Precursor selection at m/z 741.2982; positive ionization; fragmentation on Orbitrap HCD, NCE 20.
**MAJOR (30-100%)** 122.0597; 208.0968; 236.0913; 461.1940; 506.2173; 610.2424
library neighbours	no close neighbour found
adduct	[M+H]+
formula	C37H48N4O8S2
precursor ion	C37H49N4O8S2+
smiles	CCCCC1(CCCC)CN(c2ccccc2)c2cc(SC)c(OCC(=O)NC(C(=O)NC(CC)C(=O)O)c3ccc(O)cc3)cc2S(=O)(=O)N1
name	Odevixibat
